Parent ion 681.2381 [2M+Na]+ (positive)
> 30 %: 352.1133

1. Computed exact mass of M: 329.1239
2. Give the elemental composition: C16H18F3NO3
3. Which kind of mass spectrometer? Bruker timsTOF Pro 2
4. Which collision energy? 20/40/60 eV combined
5. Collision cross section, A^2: 249.8
